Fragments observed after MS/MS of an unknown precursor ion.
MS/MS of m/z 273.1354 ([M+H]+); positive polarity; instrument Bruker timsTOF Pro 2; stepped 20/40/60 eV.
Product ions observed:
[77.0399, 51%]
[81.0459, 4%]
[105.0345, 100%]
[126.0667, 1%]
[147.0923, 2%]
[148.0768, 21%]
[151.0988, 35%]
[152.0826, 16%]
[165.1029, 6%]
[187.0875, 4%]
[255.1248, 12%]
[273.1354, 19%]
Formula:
C14H16N4O2
Compound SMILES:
O=C(Cn1cccn1)NCCNC(=O)c1ccccc1
